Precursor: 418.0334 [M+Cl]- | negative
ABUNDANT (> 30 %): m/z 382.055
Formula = C12H21N3O5S3
Fragments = 382.055 C12H20N3O5S3-
Class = Organoheterocyclic compounds > Thienothiazines
Smiles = CCNC1CN(CCCOC)S(=O)(=O)c2sc(S(N)(=O)=O)cc21
Name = Brinzolamide
Instrument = Orbitrap ID-X
Collision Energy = 15% (normalized)
